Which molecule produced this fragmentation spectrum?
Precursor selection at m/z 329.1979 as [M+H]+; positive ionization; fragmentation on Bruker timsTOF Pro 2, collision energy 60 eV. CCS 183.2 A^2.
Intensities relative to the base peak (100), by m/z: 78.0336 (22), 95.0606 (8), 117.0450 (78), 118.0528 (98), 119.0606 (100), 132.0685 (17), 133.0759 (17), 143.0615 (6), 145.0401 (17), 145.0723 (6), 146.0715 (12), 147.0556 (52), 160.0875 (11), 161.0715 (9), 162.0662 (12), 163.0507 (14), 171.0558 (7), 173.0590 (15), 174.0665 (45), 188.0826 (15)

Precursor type [M+H]+; M(neutral) = 329.1979 - 1.0073 = 328.1906 Da.
Candidates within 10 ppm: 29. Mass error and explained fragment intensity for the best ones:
C18H24N4O2 +2.1 ppm, 92%
C11H21FN10O +6.8 ppm, 81%
C13H22F2N8 -8.9 ppm, 65%
C16H23F3N4 +9.6 ppm, 62%
Most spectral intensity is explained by C18H24N4O2; it sits at +2.1 ppm with RDBE 9.
Fragment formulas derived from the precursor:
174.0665 C9H8N3O+, loss of C9H17NO
147.0556 C8H7N2O+, loss of C10H18N2O
119.0606 C7H7N2+, loss of C11H18N2O2
118.0528 C7H6N2+, loss of C11H19N2O2
117.0450 C7H5N2+, loss of C11H20N2O2
So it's CC(C)CCC(=O)N1CCN(C(=O)c2ccc3nccn3c2)CC1, which fits C18H24N4O2.
Isomers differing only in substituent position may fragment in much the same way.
